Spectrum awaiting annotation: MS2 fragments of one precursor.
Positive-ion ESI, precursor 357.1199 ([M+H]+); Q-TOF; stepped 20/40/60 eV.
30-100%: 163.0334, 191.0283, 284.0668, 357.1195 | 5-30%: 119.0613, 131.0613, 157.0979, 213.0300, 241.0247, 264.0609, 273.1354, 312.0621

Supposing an [M+H]+ ion, M works out to 357.1199 - 1.0073 = 356.1126 Da.
Of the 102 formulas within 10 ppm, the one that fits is C15H18F2N4O2S (+2.2 ppm, RDBE 8).
Explaining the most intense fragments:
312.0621 C13H12F2N3O2S+, loss of dimethylamine or ethylamine (C2H7N)
284.0668 C12H12F2N3OS+, loss of C3H7NO
273.1354 C14H17N4O2+, loss of CH2F2S
241.0247 C10H7F2N2OS+, loss of C5H12N2O
213.0300 C9H7F2N2S+, loss of C6H12N2O2
157.0979 C7H13N2O2+, loss of C8H6F2N2S
Assign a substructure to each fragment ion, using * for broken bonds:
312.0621 *C(=O)C(C)NC(=O)Cn1c(SC(F)F)nc2ccccc21
284.0668 *C(C)NC(=O)Cn1c(SC(F)F)nc2ccccc21
273.1354 *c1nc2ccccc2n1CC(=O)NC(C)C(=O)NCC
241.0247 *C(=O)Cn1c(SC(F)F)nc2ccccc21
Compound: CCNC(=O)C(C)NC(=O)Cn1c(SC(F)F)nc2ccccc21; Formula: C15H18F2N4O2S
